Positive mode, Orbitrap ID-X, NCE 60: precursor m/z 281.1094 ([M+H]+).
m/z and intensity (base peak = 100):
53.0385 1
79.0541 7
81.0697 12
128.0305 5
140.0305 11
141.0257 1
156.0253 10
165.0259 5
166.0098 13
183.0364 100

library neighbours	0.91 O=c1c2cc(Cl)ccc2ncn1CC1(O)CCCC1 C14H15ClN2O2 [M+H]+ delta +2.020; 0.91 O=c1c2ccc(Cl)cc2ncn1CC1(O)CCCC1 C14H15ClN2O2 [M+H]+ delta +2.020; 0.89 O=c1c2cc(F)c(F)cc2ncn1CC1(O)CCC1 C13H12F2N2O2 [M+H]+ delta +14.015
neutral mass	280.1023
formula	C14H14F2N2O2
